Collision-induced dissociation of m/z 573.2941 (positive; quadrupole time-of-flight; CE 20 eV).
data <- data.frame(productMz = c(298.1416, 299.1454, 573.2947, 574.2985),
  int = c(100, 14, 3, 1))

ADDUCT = [2M+Na]+
NEUTRAL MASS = 275.1521
FORMULA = C16H21NO3
FRAGMENTS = 298.1416 C16H21NNaO3+
